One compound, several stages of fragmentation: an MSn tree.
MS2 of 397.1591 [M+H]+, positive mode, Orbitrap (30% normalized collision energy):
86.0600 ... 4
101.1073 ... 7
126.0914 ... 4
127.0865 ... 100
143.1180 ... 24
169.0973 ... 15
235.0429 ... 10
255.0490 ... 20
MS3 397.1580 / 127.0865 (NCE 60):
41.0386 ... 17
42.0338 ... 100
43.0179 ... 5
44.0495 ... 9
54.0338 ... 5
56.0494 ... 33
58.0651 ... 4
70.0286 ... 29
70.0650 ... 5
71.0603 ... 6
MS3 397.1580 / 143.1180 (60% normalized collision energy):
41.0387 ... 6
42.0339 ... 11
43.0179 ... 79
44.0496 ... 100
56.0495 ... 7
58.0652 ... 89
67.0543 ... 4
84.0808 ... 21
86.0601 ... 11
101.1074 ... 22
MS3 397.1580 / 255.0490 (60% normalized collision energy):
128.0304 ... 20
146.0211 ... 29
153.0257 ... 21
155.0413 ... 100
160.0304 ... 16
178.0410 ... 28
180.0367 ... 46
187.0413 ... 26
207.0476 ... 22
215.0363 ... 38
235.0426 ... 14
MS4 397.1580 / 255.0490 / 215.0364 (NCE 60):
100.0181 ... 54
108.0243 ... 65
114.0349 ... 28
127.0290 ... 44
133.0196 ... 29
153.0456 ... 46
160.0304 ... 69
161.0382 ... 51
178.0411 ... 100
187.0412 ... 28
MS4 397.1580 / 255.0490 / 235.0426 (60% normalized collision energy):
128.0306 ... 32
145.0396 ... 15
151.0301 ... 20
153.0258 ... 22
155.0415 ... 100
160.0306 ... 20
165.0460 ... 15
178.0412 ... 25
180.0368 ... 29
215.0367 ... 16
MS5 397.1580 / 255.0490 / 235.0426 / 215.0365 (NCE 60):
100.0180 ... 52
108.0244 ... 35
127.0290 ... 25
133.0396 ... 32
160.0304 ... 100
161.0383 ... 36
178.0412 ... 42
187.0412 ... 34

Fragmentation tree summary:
C17H20F3N6O2+, minus C11H9F3N4O gives C6H11N2O+
C17H20F3N6O2+, minus C10H5F3N4O gives C7H15N2O+
C17H20F3N6O2+, minus C7H14N2O gives C10H6F3N4O+, minus F2H2 gives C10H4FN4O+
C17H20F3N6O2+, minus C7H14N2O gives C10H6F3N4O+, minus FH gives C10H5F2N4O+, minus FH gives C10H4FN4O+
- From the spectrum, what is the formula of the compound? C17H19F3N6O2
- In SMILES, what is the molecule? CC(=O)N1CCN(C(=O)Nc2ccn(-c3ncccc3C(F)(F)F)n2)C(C)C1
